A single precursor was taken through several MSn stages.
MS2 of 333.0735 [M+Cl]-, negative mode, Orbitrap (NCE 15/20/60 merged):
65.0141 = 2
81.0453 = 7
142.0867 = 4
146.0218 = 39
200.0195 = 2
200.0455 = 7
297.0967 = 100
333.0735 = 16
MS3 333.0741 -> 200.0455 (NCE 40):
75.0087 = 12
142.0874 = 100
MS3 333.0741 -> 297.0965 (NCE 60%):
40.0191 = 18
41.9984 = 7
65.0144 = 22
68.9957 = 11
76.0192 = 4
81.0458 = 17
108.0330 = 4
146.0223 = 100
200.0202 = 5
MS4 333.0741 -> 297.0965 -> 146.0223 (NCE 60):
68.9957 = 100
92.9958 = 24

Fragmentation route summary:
C13H13ClF3N4O- -(ClH)-> C13H12F3N4O- -(C7H9N3O)-> C6H3F3N-
FORMULA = C13H13F3N4O
SMILES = c1(C(C)NC(=O)c2cc(C)[nH]n2)ccc(C(F)(F)F)nc1
